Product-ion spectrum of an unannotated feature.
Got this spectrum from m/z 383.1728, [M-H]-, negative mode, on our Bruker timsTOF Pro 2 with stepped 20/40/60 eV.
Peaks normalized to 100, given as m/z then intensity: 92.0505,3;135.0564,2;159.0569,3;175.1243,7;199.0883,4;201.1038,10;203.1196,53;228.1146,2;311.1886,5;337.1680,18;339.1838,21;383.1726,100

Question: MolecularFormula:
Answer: C20H24N4O4
Question: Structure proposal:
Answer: Cn1cc(CCC(=O)Nc2cccc(C(=O)N3CCCCC3C(=O)O)c2)cn1
Question: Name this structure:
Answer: 1-{3-[3-(1-methyl-1H-pyrazol-4-yl)propanamido]benzoyl}piperidine-2-carboxylic acid
